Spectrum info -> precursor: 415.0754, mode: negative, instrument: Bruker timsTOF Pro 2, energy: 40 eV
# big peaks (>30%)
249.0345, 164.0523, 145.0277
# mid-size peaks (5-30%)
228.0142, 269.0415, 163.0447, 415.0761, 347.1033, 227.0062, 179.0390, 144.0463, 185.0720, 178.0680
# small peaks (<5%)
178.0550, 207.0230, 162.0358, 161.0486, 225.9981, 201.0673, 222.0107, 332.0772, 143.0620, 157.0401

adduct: [M-H]-
formula: C18H16F4N2O3S
smiles: CC(NS(=O)(=O)c1cc2c(cc1F)NC(=O)CC2)c1ccccc1C(F)(F)F
